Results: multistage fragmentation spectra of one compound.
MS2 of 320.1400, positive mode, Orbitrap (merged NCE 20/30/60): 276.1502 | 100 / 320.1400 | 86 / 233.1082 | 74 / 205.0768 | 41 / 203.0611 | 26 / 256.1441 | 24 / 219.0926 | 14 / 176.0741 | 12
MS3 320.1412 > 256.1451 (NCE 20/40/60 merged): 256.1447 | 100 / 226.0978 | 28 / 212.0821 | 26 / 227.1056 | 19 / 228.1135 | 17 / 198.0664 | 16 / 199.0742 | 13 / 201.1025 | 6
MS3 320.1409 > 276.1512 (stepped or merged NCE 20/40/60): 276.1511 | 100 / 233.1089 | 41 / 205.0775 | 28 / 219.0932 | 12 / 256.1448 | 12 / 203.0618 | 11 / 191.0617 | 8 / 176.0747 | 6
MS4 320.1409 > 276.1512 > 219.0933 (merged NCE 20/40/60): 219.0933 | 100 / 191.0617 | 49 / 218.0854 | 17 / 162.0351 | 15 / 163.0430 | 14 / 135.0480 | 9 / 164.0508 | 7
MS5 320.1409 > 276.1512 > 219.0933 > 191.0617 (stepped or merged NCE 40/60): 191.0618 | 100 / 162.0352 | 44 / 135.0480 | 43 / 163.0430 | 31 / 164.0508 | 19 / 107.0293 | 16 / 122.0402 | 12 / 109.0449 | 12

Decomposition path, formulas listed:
C16H19FN3O3+ -(CO2)-> C15H19FN3O+ -(C3H7N)-> C12H12FN2O+ -(C2H4)-> C10H8FN2O+
{"adduct": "[M+H]+", "formula": "C16H18FN3O3", "class": "Organoheterocyclic compounds > Quinolines and derivatives > Quinoline carboxylic acids", "smiles": "CCn1cc(C(=O)O)c(=O)c2cc(F)c(N3CCNCC3)cc21", "name": "norfloxacin"}
